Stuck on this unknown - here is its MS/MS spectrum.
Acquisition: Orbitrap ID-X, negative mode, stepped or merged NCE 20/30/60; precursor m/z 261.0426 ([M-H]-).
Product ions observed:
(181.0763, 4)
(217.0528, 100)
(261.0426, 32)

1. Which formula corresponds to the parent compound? C13H11ClN2O2
2. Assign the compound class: Pyridinecarboxylic acids and derivatives
3. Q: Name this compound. Clonixin
4. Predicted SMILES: Cc1c(Cl)cccc1Nc1ncccc1C(=O)O
